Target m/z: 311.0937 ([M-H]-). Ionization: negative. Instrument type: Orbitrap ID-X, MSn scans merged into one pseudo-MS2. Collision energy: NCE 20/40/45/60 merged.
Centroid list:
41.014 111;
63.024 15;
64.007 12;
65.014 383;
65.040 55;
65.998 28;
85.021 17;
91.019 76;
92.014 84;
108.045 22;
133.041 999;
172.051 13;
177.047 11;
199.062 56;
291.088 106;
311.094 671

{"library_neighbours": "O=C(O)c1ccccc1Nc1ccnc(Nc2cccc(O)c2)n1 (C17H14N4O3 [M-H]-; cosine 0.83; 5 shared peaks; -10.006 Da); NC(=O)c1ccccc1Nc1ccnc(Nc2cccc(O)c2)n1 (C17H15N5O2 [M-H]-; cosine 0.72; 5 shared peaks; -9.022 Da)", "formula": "C16H13FN4O2", "groups": "phenol, aniline nitrogen, benzene ring, pyrimidine, aryl fluoride", "smiles": "Oc1cccc(Nc2ncc(F)c(Nc3cccc(O)c3)n2)c1"}
